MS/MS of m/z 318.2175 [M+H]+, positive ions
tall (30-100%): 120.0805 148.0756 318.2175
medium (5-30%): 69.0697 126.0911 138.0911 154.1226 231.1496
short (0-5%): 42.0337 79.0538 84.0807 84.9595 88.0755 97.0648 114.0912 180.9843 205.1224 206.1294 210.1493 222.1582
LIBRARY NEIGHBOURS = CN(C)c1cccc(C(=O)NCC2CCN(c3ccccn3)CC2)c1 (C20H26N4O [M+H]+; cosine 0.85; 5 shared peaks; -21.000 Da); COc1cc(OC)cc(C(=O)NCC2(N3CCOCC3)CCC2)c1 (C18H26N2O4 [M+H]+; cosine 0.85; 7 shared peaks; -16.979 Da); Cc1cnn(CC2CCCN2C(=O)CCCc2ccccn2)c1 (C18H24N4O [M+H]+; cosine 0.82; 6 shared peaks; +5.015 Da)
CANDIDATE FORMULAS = C18H27N3O2 (-0.3 ppm), C8H25F2N9O2 (+0.9 ppm), C11H27N9S (-2.5 ppm); 7 CHNOPSFCl formulas within 5 ppm
FORMULA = C18H27N3O2
PRECURSOR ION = C18H28N3O2+
FRAGMENTS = 231.1496 C14H19N2O+, 148.0756 C9H10NO+, 138.0911 C8H12NO+, 120.0805 C8H10N+, 69.0697 C5H9+
RDBE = 7
SMILES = c1ccc(C(=O)NCC2(N3CCOCC3)CCC2)cc1N(C)C
INSTRUMENT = Orbitrap ID-X
COLLISION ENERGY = stepped or merged NCE 20/45/60
